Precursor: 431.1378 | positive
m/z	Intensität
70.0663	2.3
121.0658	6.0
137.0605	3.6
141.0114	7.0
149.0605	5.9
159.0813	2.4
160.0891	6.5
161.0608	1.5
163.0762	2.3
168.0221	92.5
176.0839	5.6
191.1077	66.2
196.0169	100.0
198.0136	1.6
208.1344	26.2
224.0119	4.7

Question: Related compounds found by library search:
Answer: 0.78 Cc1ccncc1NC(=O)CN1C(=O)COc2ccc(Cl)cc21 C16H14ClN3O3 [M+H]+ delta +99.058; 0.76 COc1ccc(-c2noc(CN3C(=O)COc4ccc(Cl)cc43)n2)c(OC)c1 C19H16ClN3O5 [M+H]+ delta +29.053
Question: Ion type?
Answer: [M+H]+
Question: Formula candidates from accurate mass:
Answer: C22H23ClN2O5 (+2.3 ppm), C20H27FO5S2 (+5.0 ppm), C22H24Cl2N4O (-5.1 ppm); 244 CHNOPSFCl formulas within 10 ppm
Question: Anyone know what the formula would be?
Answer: C22H23ClN2O5
Question: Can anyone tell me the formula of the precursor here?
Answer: C22H24ClN2O5+
Question: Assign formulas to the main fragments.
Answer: 224.0119 C10H7ClNO3+, 208.1344 C12H18NO2+, 196.0169 C9H7ClNO2+, 191.1077 C12H15O2+, 168.0221 C8H7ClNO+, 149.0605 C9H9O2+, 141.0114 C7H6ClO+, 121.0658 C8H9O+
Question: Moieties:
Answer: amide; lactam; methoxy; benzene ring; pyrrolidine; aryl chloride
Question: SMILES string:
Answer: COc1ccc(OC)c(C2CCCN2C(=O)CN2C(=O)COc3ccc(Cl)cc32)c1
Question: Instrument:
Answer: Bruker timsTOF Pro 2
Question: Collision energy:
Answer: 40 eV
Question: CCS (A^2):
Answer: 192.0
